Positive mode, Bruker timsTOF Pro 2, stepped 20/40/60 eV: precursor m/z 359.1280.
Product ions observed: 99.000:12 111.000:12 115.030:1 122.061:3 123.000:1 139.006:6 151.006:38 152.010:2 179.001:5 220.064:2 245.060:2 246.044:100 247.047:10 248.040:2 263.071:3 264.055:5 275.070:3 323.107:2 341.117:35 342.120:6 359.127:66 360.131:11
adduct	[M+H]+
formula	C18H19ClN4O2
groups	amide, alcohol, benzene ring, pyrrolidine, aryl chloride
smiles	O=C(c1nc(C2CC2)n(-c2ccccc2Cl)n1)N1CC(O)C2(CC2)C1
